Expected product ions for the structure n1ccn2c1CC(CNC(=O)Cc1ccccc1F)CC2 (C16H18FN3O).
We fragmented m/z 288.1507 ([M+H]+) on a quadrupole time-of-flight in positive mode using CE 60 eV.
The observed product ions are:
above 30% of base peak: 109.0455 [C7H6F+],121.0764 [C7H9N2+],135.0924,119.0609 [C7H7N2+] | 5-30%: 81.0454,120.0681 [C7H8N2+],107.0607 [C6H7N2+],106.0538
